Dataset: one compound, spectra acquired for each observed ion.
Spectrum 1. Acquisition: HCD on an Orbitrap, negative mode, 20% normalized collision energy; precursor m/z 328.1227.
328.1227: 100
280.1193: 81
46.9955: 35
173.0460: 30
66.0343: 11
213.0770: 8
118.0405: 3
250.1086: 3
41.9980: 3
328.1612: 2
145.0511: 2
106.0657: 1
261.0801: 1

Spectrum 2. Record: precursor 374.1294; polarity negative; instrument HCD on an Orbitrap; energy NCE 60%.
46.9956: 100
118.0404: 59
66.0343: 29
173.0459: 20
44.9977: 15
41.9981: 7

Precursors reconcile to 329.1300 from 328.1227 as [M-H]-; 329.1312 from 374.1294 as [M+HCOO]-.
Q: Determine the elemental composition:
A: C16H19N5OS
Q: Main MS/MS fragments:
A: from the [M-H]- precursor, 280.1193 C15H14N5O-, 213.0770 C11H9N4O-, 173.0460 C8H5N4O-, 66.0343 C4H4N-, 46.9955 CH3S-
Q: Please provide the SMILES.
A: CSCCC(C(=O)NCc1nnc2ccccn12)n1cccc1
